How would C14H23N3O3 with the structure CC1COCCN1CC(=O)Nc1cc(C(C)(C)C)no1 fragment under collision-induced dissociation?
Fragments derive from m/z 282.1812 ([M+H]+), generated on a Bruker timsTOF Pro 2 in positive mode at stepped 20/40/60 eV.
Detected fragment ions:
#m/z (Th)	height	ion
114.0917	1000	C6H12NO+
124.0874	24	C6H10N3+
142.0866	39	C7H12NO2+
159.1133	117	C7H15N2O2+
185.0924	77
226.1190	179	C10H16N3O3+
282.1813	236	C14H24N3O3+
CCS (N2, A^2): 174.9
